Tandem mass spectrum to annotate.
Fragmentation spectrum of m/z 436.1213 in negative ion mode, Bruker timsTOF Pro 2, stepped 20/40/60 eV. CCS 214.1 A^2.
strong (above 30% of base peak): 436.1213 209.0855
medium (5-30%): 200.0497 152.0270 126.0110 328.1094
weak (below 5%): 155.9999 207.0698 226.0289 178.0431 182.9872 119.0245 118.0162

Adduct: [M-H]-
Formula: C19H24ClN5O3S
Smiles: C1CN(C(=O)Nc2ccc(S(=O)(=O)N(C)C)cn2)CCC1Nc1ccc(Cl)cc1
